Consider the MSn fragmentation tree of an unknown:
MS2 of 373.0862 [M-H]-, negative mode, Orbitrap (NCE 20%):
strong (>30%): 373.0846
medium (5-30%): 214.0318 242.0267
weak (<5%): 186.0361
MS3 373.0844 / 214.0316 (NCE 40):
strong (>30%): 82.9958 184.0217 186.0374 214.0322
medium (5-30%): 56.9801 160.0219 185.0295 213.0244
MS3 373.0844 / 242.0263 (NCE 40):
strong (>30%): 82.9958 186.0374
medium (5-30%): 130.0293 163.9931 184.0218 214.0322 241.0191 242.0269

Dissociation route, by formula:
C18H17N2O5S-, minus C6H9NO4 gives C12H8NOS-
FORMULA	C18H18N2O5S
SMILES	O=C(C1=C(O)C(=O)N(CCOCCO)C1c1ccccn1)c1cccs1
NAME	4-hydroxy-1-[2-(2-hydroxyethoxy)ethyl]-2-pyridin-2-yl-3-(thiophene-2-carbonyl)-2H-pyrrol-5-one
